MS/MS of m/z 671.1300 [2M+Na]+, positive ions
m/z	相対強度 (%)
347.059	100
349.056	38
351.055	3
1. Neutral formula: C15H17ClN2O2S
2. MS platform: Bruker timsTOF Pro 2
3. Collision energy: 20/40/60 eV combined
4. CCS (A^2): 240.2
